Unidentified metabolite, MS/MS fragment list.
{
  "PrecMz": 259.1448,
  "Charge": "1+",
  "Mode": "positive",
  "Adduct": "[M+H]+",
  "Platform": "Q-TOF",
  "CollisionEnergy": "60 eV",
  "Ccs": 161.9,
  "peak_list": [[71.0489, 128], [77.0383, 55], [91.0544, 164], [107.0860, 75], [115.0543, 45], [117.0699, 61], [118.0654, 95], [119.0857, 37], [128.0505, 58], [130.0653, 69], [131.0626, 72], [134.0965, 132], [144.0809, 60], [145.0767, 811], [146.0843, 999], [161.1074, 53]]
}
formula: C15H18N2O2
smiles: Cc1cc(C)cc(Cc2noc(C3CCCO3)n2)c1
